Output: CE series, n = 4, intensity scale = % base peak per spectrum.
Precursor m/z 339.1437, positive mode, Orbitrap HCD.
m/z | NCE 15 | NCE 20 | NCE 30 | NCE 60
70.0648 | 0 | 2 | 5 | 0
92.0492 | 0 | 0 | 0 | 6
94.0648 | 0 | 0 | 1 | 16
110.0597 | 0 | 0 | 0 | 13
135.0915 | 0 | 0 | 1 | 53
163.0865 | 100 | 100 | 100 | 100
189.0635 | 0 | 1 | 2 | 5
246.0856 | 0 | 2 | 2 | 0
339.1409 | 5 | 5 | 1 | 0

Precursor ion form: [M+H]+. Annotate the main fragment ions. 163.0865 C9H11N2O+; 135.0915 C8H11N2+; 94.0648 C6H8N+. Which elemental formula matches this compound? C16H17F3N4O. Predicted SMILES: Cc1cccc(N(C)C(=O)Cn2nc(C(F)(F)F)c3c2CCC3)n1.
